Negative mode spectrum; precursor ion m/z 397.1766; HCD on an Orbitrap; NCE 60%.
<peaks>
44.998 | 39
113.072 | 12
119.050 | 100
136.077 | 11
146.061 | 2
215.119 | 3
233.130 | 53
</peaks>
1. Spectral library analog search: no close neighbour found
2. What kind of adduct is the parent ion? [M+HCOO]-
3. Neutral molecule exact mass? 352.1787
4. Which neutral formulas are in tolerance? C21H24N2O3 (-0.8 ppm), C17H28F3O2P (+1.4 ppm), C16H33ClN2S2 (+2.9 ppm), C16H27F3N2OS (-3.5 ppm); 22 CHNOPSFCl formulas within 5 ppm
5. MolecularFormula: C21H24N2O3
6. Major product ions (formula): 233.130 C13H17N2O2-; 136.077 C8H10NO-; 119.050 C8H7O-; 113.072 C5H9N2O-
7. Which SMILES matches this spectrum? CC(NC(=O)C1CCCN1C(=O)Cc1ccccc1)c1cccc(O)c1
